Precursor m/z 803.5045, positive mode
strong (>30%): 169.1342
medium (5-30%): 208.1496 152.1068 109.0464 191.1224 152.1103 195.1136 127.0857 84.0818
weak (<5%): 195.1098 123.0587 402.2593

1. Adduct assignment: [2M+H]+
2. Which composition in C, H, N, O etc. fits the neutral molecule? C23H32FN3O2
3. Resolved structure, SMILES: C1CN(C(=O)C2CC2)CCC1NC(=O)NCC1(c2cccc(F)c2)CCCCC1
4. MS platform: Bruker timsTOF Pro 2
5. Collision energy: 60 eV
6. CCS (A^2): 283.6
